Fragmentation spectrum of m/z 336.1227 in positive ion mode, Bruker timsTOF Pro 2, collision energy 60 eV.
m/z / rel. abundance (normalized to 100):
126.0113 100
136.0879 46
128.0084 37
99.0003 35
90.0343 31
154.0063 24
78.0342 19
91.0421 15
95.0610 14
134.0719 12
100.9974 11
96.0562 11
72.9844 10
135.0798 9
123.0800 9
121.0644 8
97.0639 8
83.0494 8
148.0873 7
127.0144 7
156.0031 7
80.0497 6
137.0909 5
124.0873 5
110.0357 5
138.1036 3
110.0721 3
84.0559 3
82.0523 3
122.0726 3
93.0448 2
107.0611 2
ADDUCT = [M+H]+
FRAGMENTS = 154.0063 C7H5ClNO+, 126.0113 C6H5ClN+, 90.0343 C6H4N+
FORMULA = C15H18ClN5O2
RDBE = 9
GROUPS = amide; pyridine; aryl chloride
NAME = 5-chloro-4-methyl-N-{[(2S,3S)-2-(5-methyl-4H-1,2,4-triazol-3-yl)oxolan-3-yl]methyl}pyridine-3-carboxamide
SMILES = Cc1nnc(C2OCCC2CNC(=O)c2cncc(Cl)c2C)[nH]1
